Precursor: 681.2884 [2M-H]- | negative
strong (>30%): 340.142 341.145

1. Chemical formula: C17H19N5O3
2. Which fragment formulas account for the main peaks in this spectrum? 340.142 C17H18N5O3-
3. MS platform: Bruker timsTOF Pro 2
4. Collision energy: 20 eV
5. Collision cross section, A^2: 246.5
